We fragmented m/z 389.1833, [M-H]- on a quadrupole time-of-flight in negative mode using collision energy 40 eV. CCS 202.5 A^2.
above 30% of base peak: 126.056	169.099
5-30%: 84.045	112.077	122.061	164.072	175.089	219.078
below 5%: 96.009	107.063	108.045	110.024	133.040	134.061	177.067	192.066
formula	C19H26N4O5
smiles	Cc1nc(C2CC2)oc1C(=O)NCC1(O)CN(C(=O)C2CCC(=O)N(C)C2)C1
